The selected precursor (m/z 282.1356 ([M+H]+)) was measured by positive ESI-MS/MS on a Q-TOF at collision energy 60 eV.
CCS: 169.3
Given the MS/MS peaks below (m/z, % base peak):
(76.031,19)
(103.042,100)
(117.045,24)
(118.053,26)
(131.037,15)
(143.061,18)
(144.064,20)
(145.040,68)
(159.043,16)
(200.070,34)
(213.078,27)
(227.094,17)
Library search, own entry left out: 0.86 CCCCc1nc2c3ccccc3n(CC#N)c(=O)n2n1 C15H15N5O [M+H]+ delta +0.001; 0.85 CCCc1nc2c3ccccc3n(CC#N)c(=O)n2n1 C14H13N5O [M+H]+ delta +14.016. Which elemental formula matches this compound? C15H15N5O. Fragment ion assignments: 227.094 C12H11N4O+, 213.078 C11H9N4O+, 200.070 C10H8N4O+. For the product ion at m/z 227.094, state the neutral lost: C3H5N. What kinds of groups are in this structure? nitrile, benzene ring, pyrimidine. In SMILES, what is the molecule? CC(C)Cc1nc2c3ccccc3n(CC#N)c(=O)n2n1.
